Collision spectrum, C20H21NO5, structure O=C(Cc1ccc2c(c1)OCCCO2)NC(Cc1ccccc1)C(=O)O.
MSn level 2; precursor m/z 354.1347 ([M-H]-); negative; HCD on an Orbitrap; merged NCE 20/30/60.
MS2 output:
72.0084 13
147.0441 33
164.0705 100
354.1327 12
